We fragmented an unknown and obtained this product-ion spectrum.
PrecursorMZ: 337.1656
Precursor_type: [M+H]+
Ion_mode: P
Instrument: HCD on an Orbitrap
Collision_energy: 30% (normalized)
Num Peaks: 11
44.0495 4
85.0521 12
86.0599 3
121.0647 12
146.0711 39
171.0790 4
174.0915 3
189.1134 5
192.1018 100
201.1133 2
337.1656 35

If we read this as [M+H]+, the neutral should be 337.1656 - 1.0073 = 336.1583 Da.
Candidates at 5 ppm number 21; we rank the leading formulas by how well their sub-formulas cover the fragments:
C19H20N4O2 -0.9 ppm, 100%
C16H21FN4O3 -4.3 ppm, 100%
C14H21ClN8 +1.6 ppm, 92%
Coverage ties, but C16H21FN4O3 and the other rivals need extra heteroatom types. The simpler C19H20N4O2 is right (-0.9 ppm; RDBE 12).
Here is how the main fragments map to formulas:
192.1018 C11H14NO2+, loss of C8H7N3
189.1134 C10H13N4+, loss of C9H8O2
171.0790 C10H9N3+, loss of C9H12NO2
146.0711 C8H8N3+, loss of C11H13NO2
121.0647 C8H9O+, loss of C11H12N4O
85.0521 C4H7NO+, loss of C15H14N3O
44.0495 C2H6N+, loss of C17H15N3O2
Fragmentation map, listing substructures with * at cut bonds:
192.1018 *CCNC(=O)COc1ccccc1C
189.1134 *NCCn1ccc(-c2ccccn2)n1
171.0790 *CCn1ccc(-c2ccccn2)n1
146.0711 *n1ccc(-c2ccccn2)n1
Compound: Cc1ccccc1OCC(=O)NCCn1ccc(-c2ccccn2)n1; Formula: C19H20N4O2
